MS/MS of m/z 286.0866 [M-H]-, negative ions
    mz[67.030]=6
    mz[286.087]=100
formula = C11H17N3O4S
smiles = O=S(=O)(NC1CCOC2(CCOC2)C1)c1cn[nH]c1
instrument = Orbitrap ID-X
collision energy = 20% (normalized)
